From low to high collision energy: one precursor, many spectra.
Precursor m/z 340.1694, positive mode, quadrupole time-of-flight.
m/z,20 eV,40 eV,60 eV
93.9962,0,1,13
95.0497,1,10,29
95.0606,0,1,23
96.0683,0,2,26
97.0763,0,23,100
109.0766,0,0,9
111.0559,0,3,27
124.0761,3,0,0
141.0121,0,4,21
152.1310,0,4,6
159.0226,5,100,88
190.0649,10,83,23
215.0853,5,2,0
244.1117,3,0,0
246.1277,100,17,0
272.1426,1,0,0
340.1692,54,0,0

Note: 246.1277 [C10H20N3O2S+] is the top peak at low CE, replaced by 97.0763 [C5H9N2+] once the energy is high.
{"adduct": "[M+H]+", "formula": "C16H25N3O3S", "smiles": "Cc1c(S(=O)(=O)N(C)C(C)c2ccco2)c(C)nn1CC(C)C"}
